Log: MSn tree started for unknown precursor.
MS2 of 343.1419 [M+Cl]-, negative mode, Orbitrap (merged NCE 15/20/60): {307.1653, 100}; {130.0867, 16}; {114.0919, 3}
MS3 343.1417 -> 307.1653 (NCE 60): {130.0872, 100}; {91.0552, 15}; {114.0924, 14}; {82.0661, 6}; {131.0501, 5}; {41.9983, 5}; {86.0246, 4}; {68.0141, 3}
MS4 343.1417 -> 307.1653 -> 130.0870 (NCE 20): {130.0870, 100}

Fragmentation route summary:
C16H24ClN2O4- -(ClH)-> C16H23N2O4- -(C10H11NO2)-> C6H12NO2-
Formula	C16H24N2O4
Smiles	CC(C)CC(NC(=O)C(O)C(N)Cc1ccccc1)C(=O)O
Name	Bestatin
Reported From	Streptomyces olivoreticuli, Streptomyces abikoensis
